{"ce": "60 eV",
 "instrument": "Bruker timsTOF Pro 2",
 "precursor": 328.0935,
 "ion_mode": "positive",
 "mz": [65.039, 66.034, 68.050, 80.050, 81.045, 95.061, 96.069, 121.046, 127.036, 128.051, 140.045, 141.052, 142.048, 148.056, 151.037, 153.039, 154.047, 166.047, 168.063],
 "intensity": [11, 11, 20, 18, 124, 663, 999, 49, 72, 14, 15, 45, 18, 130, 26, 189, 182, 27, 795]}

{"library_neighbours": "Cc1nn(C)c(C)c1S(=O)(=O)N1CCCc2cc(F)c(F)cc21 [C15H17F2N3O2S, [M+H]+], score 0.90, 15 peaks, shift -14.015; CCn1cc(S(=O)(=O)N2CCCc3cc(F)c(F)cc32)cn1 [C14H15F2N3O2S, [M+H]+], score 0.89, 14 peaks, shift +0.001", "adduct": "[M+H]+", "formula": "C14H15F2N3O2S", "fragments": "168.063 C9H8F2N+, 154.047 C8H6F2N+, 141.052 C8H7F2+, 127.036 C7H5F2+, 96.069 C5H8N2+, 81.045 C4H5N2+", "rdbe": "8", "smiles": "Cc1n[nH]c(C)c1S(=O)(=O)N1CCCc2cc(F)c(F)cc21", "name": "1-[(3,5-dimethyl-1H-pyrazol-4-yl)sulfonyl]-6,7-difluoro-1,2,3,4-tetrahydroquinoline"}
